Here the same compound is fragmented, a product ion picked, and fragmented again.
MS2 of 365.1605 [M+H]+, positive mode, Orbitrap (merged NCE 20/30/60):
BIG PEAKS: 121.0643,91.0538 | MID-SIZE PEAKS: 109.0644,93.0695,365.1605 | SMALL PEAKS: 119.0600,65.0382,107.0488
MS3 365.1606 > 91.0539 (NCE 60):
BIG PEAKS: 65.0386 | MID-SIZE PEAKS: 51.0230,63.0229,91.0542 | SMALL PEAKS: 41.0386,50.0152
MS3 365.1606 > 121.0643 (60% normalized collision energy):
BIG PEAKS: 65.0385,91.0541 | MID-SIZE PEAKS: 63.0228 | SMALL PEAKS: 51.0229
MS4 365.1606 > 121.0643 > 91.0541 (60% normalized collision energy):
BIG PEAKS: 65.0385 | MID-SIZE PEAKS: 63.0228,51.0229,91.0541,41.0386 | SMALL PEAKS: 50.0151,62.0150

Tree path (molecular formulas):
C20H21N4O3+ -(C13H14N4O3)-> C7H7+
C20H21N4O3+ -(C12H12N4O2)-> C8H9O+ -(CH2O)-> C7H7+
{"formula": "C20H20N4O3", "smiles": "COc1ccccc1Cn1cnc2cc(C(=O)N3CCNC(=O)C3)ccc21"}
